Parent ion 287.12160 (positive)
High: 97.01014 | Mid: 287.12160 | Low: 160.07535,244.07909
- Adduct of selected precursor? [M+H]+
- What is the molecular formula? C16H18N2OS
- Which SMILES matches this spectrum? O=c1cccc2n1CC1CC2CN(Cc2cccs2)C1
- MS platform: Orbitrap ID-X
- Collision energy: 30% (normalized)
